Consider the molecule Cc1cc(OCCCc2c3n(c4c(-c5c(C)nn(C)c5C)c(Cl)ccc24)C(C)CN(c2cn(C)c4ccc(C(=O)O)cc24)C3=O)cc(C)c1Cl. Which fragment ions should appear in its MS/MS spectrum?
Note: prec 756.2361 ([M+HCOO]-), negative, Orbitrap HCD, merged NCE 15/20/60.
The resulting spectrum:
MID-SIZE PEAKS (5-30%): 298.112 [C17H17ClN3-] | BIG PEAKS (>30%): 155.027 [C8H8ClO-] 710.228 [C39H38Cl2N5O4-]
